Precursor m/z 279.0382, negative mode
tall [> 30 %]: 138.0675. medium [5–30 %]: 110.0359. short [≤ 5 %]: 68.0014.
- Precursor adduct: [M-H]-
- Which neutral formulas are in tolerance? C11H12N4OS2 (+0.8 ppm), C9H13ClN2O6 (-2.6 ppm), C11H12F3O3P (-7.6 ppm), C9H3F3N8 (+7.9 ppm); 52 CHNOPSFCl formulas within 10 ppm
- Composition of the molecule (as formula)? C11H12N4OS2
- Annotated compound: N-[3-(thiophen-3-yl)-1,2,4-thiadiazol-5-yl]pyrrolidine-2-carboxamide
- Structure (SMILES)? O=C(Nc1nc(-c2ccsc2)ns1)C1CCCN1
- Which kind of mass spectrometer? Bruker timsTOF Pro 2
- Collision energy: 60 eV
- Collision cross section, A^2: 164.5
